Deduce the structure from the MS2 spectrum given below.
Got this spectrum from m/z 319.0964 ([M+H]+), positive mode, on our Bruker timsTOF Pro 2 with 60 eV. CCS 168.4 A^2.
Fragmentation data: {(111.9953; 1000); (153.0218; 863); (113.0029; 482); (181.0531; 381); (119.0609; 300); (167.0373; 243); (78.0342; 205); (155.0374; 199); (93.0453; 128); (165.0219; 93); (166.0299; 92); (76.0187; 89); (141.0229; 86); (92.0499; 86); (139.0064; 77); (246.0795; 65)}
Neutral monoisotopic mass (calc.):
318.0884
Molecular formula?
C15H15ClN4O2
Predicted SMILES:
O=C(O)c1cccc(N2CCN(c3ccc(Cl)cn3)CC2)n1
Common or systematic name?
6-[4-(5-chloropyridin-2-yl)piperazin-1-yl]pyridine-2-carboxylic acid
